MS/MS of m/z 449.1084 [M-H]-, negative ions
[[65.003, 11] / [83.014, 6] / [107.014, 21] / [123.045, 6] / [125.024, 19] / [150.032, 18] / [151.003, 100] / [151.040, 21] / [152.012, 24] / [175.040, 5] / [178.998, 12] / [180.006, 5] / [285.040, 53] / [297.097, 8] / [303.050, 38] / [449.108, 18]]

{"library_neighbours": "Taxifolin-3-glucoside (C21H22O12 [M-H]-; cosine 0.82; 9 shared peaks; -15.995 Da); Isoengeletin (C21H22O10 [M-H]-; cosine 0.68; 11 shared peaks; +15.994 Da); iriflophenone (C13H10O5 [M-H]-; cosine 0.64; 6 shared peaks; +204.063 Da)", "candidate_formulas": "C21H22O11 (-1.2 ppm), C31H15FN2O (-2.6 ppm), C13H20FN8O7P (-4.4 ppm); 166 CHNOPSFCl formulas within 5 ppm", "formula": "C21H22O11", "fragments": "303.050 C15H11O7-; 285.040 C15H9O6-; 152.012 C7H4O4-; 151.003 C7H3O4-; 107.014 C6H3O2-", "np_class": "Shikimates and Phenylpropanoids; Flavonoids; Dihydroflavonols", "smiles": "CC1OC(OC2C(=O)c3c(O)cc(O)cc3OC2c2ccc(O)c(O)c2)C(O)C(O)C1O", "reported_from": "Smilax glabra, Vitis vinifera, Hypericum perforatum and others", "instrument": "Orbitrap ID-X", "collision_energy": "merged NCE 20/30/60"}
